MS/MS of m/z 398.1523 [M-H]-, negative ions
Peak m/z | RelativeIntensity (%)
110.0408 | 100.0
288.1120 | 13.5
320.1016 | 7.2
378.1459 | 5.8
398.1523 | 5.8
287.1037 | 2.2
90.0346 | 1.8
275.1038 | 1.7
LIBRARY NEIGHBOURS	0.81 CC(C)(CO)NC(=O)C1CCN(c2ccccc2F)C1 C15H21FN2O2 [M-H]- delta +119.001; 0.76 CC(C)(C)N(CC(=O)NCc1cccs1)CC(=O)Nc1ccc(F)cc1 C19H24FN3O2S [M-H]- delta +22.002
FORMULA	C22H18FN7
FRAGMENTS	378.1459 C22H16N7-, 288.1120 C16H12N6-, 110.0408 C6H5FN-
SMILES	Cc1cccc(-c2[nH]c(CNc3ccccc3F)nc2-c2ccc3ncnn3c2)n1
NAME	vactosertib
INSTRUMENT	Orbitrap ID-X
COLLISION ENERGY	NCE 45
